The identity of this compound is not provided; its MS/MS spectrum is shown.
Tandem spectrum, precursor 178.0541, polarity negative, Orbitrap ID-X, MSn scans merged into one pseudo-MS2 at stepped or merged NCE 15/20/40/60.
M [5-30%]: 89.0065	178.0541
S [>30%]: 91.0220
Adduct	[M-H]-
Fragments	91.0220 C3H7OS-, 89.0065 C3H5OS-
Formula	C6H13NO3S
Rdbe	1
Class	Amino acids, peptides, and analogues
Smiles	O=C(O)C(N)CSCCCO
Name	Fudosteine
